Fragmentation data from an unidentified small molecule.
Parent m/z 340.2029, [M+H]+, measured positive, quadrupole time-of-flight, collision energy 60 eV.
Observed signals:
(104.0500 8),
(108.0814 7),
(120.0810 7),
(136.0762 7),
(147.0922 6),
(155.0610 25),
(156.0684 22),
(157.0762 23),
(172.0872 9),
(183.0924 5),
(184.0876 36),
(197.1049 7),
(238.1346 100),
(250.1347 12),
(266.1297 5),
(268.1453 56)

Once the [M+H]+ adduct is accounted for, M = 340.2029 - 1.0073 = 339.1956 Da.
Accurate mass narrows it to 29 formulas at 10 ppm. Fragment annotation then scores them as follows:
C11H27FN7O2P +2.5 ppm, 63%
C20H25N3O2 +2.8 ppm, 98%
C10H23F2N9O2 +4.0 ppm, 76%
C12H29N5O4S +4.7 ppm, 65%
C13H22FN9O +7.3 ppm, 78%
C20H25N3O2 is favoured by the fragmentation data (+2.8 ppm; RDBE 10).
With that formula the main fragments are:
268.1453 C16H18N3O+, loss of C4H8O
250.1347 C16H16N3+, loss of C4H10O2
238.1346 C15H16N3+, loss of C5H10O2
184.0876 C11H10N3+, loss of C9H16O2
157.0762 C10H9N2+, loss of C10H17NO2
156.0684 C10H8N2+, loss of C10H18NO2
155.0610 C10H7N2+, loss of C10H19NO2
Substructure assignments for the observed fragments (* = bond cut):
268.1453 *C(O)C1(*)CCN(c2ccnc(-c3ccccc3)n2)CC1
238.1346 *C1(*)CCN(c2ccnc(-c3ccccc3)n2)CC1
157.0762 *c1ccnc(-c2ccccc2)n1
156.0684 *c1ccnc(-c2ccccc2)n1
Assigned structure CCOC1CC(O)C12CCN(c1ccnc(-c3ccccc3)n1)CC2; molecular formula C20H25N3O2.
